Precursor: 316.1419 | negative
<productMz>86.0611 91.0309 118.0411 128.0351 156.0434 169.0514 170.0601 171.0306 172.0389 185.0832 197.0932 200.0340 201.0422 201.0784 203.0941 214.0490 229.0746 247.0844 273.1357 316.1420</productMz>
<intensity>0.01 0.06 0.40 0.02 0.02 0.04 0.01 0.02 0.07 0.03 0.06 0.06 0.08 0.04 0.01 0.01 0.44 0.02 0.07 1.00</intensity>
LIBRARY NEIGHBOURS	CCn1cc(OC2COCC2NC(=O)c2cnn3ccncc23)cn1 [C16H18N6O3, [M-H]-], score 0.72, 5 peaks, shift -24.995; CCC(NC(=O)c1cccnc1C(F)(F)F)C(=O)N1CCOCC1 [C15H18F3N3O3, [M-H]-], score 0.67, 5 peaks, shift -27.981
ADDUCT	[M-H]-
FORMULA	C15H19N5O3
NEUTRAL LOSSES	C4H9NO (morpholine) to 229.0746
RDBE	9
SMILES	CCC(NC(=O)c1ccc2nncn2c1)C(=O)N1CCOCC1
INSTRUMENT	Bruker timsTOF Pro 2
COLLISION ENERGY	stepped 20/40/60 eV
CCS	177.1
